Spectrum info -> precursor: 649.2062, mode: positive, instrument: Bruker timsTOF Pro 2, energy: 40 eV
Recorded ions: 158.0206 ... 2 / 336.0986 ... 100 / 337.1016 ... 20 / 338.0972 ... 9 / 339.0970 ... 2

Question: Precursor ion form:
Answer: [2M+Na]+
Question: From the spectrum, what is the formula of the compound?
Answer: C13H19N3O4S
Question: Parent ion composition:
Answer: C26H38N6NaO8S2+
Question: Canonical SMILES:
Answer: Cc1ccc(C(=O)NC2CCCN(S(C)(=O)=O)C2)c(=O)[nH]1
